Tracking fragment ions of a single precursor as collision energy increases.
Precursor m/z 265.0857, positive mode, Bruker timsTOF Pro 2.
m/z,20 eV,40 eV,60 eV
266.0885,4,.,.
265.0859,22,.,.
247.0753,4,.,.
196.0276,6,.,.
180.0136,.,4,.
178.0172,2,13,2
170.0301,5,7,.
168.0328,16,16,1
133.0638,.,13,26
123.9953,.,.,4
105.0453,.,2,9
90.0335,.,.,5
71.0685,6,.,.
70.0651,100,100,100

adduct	[M+H]+
fragments	178.0172 C8H5ClN3+, 168.0328 C7H7ClN3+, 70.0651 C4H8N+
formula	C12H13ClN4O
smiles	O=C(Nc1n[nH]c2c(Cl)cccc12)C1CCCN1
